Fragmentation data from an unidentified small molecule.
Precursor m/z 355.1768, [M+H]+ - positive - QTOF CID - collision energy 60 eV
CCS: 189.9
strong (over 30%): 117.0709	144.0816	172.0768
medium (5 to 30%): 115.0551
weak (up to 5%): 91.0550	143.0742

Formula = C19H22N4O3
Smiles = COC1CC(c2nnc(C)o2)N(C(=O)c2cc3c(C)cc(C)cc3[nH]2)C1
